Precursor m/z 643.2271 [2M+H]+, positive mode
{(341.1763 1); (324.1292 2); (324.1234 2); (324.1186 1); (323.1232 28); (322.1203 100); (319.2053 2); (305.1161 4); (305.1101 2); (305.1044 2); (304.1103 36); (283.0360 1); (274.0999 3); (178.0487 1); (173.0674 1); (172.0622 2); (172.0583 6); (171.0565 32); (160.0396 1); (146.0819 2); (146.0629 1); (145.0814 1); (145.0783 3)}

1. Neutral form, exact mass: 321.1113
2. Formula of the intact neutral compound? C18H15N3O3
3. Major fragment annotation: 322.1203 C18H16N3O3+, 274.0999 C17H12N3O+, 171.0565 C10H7N2O+
4. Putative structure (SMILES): Cc1ccc(C(=O)O)cc1NC(=O)c1cnn(-c2ccccc2)c1
5. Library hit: 4-methyl-3-(1-phenyl-1H-pyrazole-4-amido)benzoic acid
6. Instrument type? Bruker timsTOF Pro 2
7. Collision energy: stepped 20/40/60 eV
8. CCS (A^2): 255.8
